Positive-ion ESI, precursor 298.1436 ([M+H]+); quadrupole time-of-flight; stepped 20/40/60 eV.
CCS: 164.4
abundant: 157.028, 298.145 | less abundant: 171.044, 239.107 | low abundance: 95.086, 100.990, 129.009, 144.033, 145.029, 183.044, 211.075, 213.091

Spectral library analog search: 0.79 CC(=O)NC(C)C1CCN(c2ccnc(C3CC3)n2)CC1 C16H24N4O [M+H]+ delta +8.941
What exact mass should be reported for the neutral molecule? 297.1356
Candidate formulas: C16H21F2NS (+0.2 ppm), C13H20ClN5O (+2.3 ppm), C11H25ClN3O2P (-3.3 ppm), C10H24ClN5OS (-9.0 ppm); 27 CHNOPSFCl formulas within 10 ppm
What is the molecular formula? C13H20ClN5O
Precursor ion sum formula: C13H21ClN5O+
Peak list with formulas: 239.107 C11H16ClN4+; 171.044 C6H8ClN4+; 157.028 C5H6ClN4+
Detected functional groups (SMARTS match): amide, piperidine, pyrimidine, aryl chloride
Structure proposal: CC(=O)NC(C)C1CCN(c2ncnc(N)c2Cl)CC1
